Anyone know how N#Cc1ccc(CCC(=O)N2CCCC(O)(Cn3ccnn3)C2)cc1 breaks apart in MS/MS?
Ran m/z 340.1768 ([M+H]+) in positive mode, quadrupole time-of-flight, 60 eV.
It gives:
77.039:14 79.055:6 80.050:13 81.058:19 84.082:5 85.066:5 94.066:6 96.081:100 103.055:46 114.092:10 116.050:15 130.066:43
CCS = 170.8
